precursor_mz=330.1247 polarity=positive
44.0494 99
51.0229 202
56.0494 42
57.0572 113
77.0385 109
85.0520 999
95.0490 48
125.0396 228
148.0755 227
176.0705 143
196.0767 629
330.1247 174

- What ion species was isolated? [M+H]+
- Formulas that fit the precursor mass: C17H16FN3O3 (-0.4 ppm), C11H24ClN3O4S (-0.6 ppm), C19H20ClNO2 (-2.5 ppm), C12H16F5N3O2 (+3.5 ppm); 29 CHNOPSFCl formulas within 5 ppm
- So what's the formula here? C17H16FN3O3
- Formula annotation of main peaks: 196.0767 C10H11FNO2+; 125.0396 C7H6FO+; 85.0520 C4H7NO+
- Telltale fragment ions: 77.0385 = phenyl
- Tentative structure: O=C(COc1ccccc1F)NCCn1cc(-c2ccoc2)cn1
- Instrument: Orbitrap ID-X, MSn scans merged into one pseudo-MS2
- CE: NCE 20/30/40/60 merged
